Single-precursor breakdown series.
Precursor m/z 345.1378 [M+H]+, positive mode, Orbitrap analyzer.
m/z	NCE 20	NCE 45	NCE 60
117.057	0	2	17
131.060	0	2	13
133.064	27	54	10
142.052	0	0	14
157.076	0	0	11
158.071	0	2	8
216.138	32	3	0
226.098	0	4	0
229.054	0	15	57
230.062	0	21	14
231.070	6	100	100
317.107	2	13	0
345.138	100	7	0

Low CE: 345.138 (C17H21N4O2S+) most intense. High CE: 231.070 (C11H11N4S+) most intense.
Assigned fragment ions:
317.107 C15H17N4O2S+, 231.070 C11H11N4S+, 229.054 C11H9N4S+, 117.057 C8H7N+
Deduce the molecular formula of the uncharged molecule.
C17H20N4O2S
Elucidated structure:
CCOC(=O)C(CC)Sc1nnc(-c2c[nH]c3ccccc23)n1C
